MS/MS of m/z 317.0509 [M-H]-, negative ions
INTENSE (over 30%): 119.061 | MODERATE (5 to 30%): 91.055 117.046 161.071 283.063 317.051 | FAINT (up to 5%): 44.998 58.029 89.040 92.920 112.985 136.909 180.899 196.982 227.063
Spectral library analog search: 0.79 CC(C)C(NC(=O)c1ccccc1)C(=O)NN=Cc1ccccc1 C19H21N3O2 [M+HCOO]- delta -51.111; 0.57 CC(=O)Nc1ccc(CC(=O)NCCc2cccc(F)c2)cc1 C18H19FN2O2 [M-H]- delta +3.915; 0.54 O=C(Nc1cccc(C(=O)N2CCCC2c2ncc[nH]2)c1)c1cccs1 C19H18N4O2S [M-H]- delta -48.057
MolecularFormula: C16H15ClN2OS
Composition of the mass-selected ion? C16H14ClN2OS-
Give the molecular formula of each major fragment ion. 161.071 C9H9N2O-, 119.061 C7H7N2-, 117.046 C7H5N2-, 91.055 C7H7-
Give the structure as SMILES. O=C(CSCc1ccc(Cl)cc1)NN=Cc1ccccc1
Instrument: Orbitrap ID-X
Collision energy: merged NCE 15/20/60
